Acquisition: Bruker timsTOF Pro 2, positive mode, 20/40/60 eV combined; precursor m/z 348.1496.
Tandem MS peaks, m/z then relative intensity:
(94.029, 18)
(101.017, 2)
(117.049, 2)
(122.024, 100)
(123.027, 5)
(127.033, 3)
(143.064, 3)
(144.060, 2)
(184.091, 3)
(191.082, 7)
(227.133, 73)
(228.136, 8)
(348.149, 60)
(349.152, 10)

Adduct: [M+H]+
Candidate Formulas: C16H21N5O2S (+2.1 ppm), C11H22ClN9S (+4.6 ppm), C11H21F4N5OS (+5.8 ppm), C15H26Cl2F3N (+8.3 ppm); 65 CHNOPSFCl formulas within 10 ppm
Formula: C16H21N5O2S
Fragments: 227.133 C10H19N4S+, 191.082 C10H11N2O2+, 184.091 C8H14N3S+, 122.024 C6H4NO2+, 94.029 C5H4NO+
Groups: amide; pyridine; piperazine
Smiles: CC(C)Cc1nsc(N2CCN(C(=O)c3ccc(=O)[nH]c3)CC2)n1
